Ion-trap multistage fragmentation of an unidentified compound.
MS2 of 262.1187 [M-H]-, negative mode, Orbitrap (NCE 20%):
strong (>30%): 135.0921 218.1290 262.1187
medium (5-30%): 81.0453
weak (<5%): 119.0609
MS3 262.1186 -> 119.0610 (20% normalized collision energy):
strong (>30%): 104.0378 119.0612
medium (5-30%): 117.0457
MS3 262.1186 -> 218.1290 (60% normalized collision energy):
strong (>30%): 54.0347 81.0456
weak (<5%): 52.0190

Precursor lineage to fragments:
C13H16N3O3- -(C6H9NO3)-> C7H7N2-
C13H16N3O3- -(CO2)-> C12H16N3O-
formula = C13H17N3O3
smiles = Cn1nccc1C1C(C(=O)O)CCC(=O)N1C1CC1
